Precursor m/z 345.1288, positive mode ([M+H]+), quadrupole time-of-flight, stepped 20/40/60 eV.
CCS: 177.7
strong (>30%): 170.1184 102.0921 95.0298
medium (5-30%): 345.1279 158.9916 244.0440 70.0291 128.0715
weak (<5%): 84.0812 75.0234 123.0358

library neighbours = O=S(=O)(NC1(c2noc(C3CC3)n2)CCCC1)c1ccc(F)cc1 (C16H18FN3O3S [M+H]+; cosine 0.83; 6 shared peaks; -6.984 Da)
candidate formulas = C15H21FN2O4S (+2.7 ppm), C10H17ClN10O2 (-2.7 ppm), C20H21FO2S (-9.0 ppm); 83 CHNOPSFCl formulas within 10 ppm
formula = C15H21FN2O4S
precursor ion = C15H22FN2O4S+
fragments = 244.0440 C10H11FNO3S+, 170.1184 C9H16NO2+, 158.9916 C6H4FO2S+, 102.0921 C5H12NO+, 95.0298 C6H4F+
smiles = N1(C(=O)CCCNS(=O)(=O)c2ccc(F)cc2)CCOC(C)C1
